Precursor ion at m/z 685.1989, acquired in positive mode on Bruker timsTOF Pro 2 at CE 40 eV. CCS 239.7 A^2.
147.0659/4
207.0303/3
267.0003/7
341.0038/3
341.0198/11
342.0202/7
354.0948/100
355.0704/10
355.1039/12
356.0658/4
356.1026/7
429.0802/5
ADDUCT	[2M+Na]+
FORMULA	C17H17NO6
FRAGMENTS	354.0948 C17H17NNaO6+; 207.0303 C10H7O5+
GROUPS	carboxylic acid; amide; benzene ring; morpholine; furan
SMILES	O=C(O)C1CN(C(=O)c2occc2COc2ccccc2)CCO1
